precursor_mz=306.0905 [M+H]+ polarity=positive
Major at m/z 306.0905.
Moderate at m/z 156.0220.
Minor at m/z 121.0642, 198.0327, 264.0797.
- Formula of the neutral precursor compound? C14H15N3O3S
- Can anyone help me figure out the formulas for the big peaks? 264.0797 C12H14N3O2S+; 156.0220 C5H6N3OS+; 121.0642 C8H9O+
- Any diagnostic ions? 121.0642 = methoxybenzyl
- What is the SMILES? C(Sc1nc(=O)c(Cc2ccc(OC)cc2)n[nH]1)C(C)=O
- Instrument: Orbitrap ID-X
- Collision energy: NCE 20
